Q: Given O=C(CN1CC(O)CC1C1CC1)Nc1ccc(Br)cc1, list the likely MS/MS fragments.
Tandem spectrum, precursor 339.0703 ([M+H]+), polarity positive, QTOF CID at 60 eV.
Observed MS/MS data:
67.055 (8, C5H7+), 72.044 (11, C3H6NO+), 77.039 (41, C6H5+), 79.056 (14, C6H7+), 80.050 (100, C5H6N+), 81.070 (9, C6H9+), 82.066 (9, C5H8N+), 91.055 (83, C7H7+), 93.058 (41, C6H7N+), 93.071 (9, C7H9+), 94.065 (51, C6H8N+), 95.086 (12, C7H11+), 103.055 (11, C8H7+), 104.050 (28, C7H6N+), 105.071 (9, C8H9+), 107.071 (11), 108.080 (11, C7H10N+), 122.098 (22, C8H12N+), 183.955 (7), 183.978 (31, C7H7BrN+)
Ion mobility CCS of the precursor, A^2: 174.1
